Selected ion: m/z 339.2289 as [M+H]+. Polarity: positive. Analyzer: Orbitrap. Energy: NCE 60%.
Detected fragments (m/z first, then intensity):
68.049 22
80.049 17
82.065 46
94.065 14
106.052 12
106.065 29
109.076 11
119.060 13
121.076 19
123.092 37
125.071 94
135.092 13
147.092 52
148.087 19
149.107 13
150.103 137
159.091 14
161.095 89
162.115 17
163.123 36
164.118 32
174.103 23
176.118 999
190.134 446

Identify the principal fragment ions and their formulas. 190.134 C11H16N3+; 176.118 C10H14N3+; 164.118 C9H14N3+; 163.123 C10H15N2+; 161.095 C9H11N3+; 150.103 C8H12N3+; 147.092 C9H11N2+. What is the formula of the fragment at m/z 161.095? C9H11N3+. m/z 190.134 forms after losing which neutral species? C8H11N3. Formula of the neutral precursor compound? C19H26N6. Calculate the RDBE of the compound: 10. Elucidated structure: n1c(C)cc(C)nc1N1CCN(c2nc(C3CC3)nc(C)c2C)CC1.
